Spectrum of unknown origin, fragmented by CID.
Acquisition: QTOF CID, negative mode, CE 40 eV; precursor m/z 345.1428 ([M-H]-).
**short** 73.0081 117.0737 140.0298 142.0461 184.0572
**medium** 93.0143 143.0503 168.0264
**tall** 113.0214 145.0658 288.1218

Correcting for [M-H]-, the parent compound comes out at 345.1428 + 1.0073 = 346.1501 Da.
Elemental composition C19H20F2N2O2 (+2.3 ppm, RDBE 10), picked from 66 formulas within 10 ppm.
Candidate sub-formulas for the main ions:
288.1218 C17H16F2NO-, loss of C2H3NO
168.0264 C8H4F2NO-, loss of C11H15NO
145.0658 C10H9O-, loss of C9H10F2N2O
143.0503 C10H7O-, loss of C9H12F2N2O
140.0298 C7H4F2N-, loss of C12H15NO2
113.0214 C6H3F2-, loss of C13H16N2O2
93.0143 C6H2F-, loss of C13H17FN2O2
Cleaved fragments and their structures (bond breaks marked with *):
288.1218 *C(NC(=O)CCc1ccccc1C)c1ccc(F)c(F)c1
145.0658 *C(=O)CCc1ccccc1C
140.0298 *NC(*)c1ccc(F)c(F)c1
113.0214 *c1ccc(F)c(F)c1
The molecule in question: N-[(3,4-difluorophenyl)(methylcarbamoyl)methyl]-3-(2-methylphenyl)propanamide (C19H20F2N2O2), SMILES CNC(=O)C(NC(=O)CCc1ccccc1C)c1ccc(F)c(F)c1.
